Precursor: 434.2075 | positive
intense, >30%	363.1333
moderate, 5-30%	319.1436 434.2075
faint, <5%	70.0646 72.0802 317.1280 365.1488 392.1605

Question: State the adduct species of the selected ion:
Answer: [M+H]+
Question: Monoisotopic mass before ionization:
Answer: 433.2002
Question: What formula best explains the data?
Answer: C25H27N3O4
Question: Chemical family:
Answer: Alkaloids and derivatives / Camptothecins
Question: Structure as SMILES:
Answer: CCC1(O)C(=O)OCc2c1cc1n(c2=O)Cc2c-1nc1ccccc1c2CCNC(C)C
Question: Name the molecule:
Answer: Belotecan
Question: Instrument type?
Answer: Orbitrap ID-X
Question: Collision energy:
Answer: NCE 30
